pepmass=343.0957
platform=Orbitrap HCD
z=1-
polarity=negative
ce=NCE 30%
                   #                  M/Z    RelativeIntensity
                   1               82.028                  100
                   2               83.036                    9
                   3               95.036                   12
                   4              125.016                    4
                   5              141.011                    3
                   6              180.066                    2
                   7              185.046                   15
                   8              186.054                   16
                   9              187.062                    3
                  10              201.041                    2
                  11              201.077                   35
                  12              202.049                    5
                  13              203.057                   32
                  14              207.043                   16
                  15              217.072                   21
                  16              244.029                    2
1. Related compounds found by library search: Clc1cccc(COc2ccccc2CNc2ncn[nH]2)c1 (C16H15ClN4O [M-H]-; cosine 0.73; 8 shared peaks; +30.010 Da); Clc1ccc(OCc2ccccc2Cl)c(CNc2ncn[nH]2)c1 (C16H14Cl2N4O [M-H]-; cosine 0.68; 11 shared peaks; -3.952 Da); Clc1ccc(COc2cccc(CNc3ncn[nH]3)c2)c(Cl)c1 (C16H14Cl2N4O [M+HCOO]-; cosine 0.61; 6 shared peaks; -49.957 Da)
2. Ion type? [M-H]-
3. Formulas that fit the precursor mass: C14H21Cl2F3N2 (-1.2 ppm), C17H17ClN4O2 (-3.0 ppm), C18H20N2OS2 (+3.7 ppm), C20H18F2OS (-4.8 ppm), C14H26ClFO2S2 (-4.9 ppm); 50 CHNOPSFCl formulas within 5 ppm
4. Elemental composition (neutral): C17H17ClN4O2
5. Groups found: methoxy, benzene ring, aryl chloride
6. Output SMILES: COc1cccc(CNc2ncn[nH]2)c1OCc1ccc(Cl)cc1
